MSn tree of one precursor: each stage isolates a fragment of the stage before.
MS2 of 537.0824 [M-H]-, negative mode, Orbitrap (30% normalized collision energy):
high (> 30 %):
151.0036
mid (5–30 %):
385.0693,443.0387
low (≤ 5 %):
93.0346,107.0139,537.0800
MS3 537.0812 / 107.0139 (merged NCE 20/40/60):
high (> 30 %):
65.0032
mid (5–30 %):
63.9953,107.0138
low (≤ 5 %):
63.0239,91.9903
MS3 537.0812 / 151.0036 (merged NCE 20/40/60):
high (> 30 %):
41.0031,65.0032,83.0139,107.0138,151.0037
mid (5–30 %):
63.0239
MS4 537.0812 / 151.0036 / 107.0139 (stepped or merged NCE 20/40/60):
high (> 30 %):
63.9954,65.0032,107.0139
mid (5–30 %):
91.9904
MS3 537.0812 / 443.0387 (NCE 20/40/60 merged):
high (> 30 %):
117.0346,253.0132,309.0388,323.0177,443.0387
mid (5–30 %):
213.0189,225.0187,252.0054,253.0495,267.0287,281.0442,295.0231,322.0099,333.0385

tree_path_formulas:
C30H17O10-, minus C6H6O gives C24H11O9-
Identify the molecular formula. C30H18O10
Compound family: Biflavonoids and polyflavonoids
Proposed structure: O=c1c(-c2c(O)cc(O)c3c(=O)cc(-c4ccc(O)cc4)oc23)c(-c2ccc(O)cc2)oc2cc(O)cc(O)c12
Give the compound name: 3,8'-Biapigenin
